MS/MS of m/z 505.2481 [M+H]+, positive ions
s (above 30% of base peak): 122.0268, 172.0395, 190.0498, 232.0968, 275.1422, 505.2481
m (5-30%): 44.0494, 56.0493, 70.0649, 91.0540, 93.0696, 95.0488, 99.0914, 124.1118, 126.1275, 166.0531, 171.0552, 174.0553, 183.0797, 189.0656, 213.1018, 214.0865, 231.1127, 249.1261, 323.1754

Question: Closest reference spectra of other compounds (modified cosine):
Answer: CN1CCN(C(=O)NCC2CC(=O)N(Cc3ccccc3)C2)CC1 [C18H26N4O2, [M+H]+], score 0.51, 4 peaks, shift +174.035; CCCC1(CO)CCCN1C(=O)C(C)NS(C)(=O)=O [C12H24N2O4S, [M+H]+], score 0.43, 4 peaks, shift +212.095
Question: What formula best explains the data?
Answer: C25H36N4O5S
Question: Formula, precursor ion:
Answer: C25H37N4O5S+
Question: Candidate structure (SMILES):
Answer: CC(C)n1c(=O)c(C(=O)NC2CC3CCC(C2)N3CC(O)CN(C)S(C)(=O)=O)cc2ccccc21
Question: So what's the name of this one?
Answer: Velusetrag
Question: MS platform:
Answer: Orbitrap ID-X
Question: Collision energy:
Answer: merged NCE 15/20/45/60
